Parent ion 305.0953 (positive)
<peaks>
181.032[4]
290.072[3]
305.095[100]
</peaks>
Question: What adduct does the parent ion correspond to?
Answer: [M+H]+
Question: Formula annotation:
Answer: C15H16N2O3S
Question: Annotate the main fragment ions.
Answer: 181.032 C9H9O2S+
Question: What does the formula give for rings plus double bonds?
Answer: 9
Question: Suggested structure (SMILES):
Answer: COc1ccc(NC(=O)c2ccc(SC)cc2OC)cn1
Question: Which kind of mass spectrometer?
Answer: Orbitrap ID-X
Question: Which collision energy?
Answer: NCE 20%
